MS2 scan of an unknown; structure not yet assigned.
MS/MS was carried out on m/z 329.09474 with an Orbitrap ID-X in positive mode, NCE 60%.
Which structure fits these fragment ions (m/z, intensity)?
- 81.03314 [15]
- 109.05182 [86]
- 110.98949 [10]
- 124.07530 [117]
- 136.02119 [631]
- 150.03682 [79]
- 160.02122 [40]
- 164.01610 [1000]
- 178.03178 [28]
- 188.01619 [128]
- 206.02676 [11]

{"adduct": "[M+H]+", "formula": "C17H16N2O3S", "name": "N-(2-methoxyphenyl)-2-(3-oxo-3,4-dihydro-2H-1,4-benzothiazin-2-yl)acetamide", "smiles": "COc1ccccc1NC(=O)CC1Sc2ccccc2NC1=O"}
